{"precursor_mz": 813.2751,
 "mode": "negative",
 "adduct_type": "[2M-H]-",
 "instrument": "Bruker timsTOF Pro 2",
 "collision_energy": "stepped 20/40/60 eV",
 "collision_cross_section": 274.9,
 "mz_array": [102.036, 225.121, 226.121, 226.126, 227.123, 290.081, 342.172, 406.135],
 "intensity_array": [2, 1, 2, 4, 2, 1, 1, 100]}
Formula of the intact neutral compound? C21H21N5O2S
Major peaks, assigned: 406.135 C21H20N5O2S-
Structural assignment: c1(C#N)ccc(CS(=O)(=O)Nc2cccc(-c3nnc4n3CCCCC4)c2)cc1
